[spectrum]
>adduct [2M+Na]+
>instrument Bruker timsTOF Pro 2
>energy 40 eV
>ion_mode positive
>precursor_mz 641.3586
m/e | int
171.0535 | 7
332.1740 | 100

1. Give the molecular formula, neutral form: C19H23N3O
2. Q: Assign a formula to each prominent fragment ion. 332.1740 C19H23N3NaO+; 171.0535 C8H8N2NaO+
3. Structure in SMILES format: c1ccnc(C(C)NC(=O)N2CCC(Cc3ccccc3)C2)c1
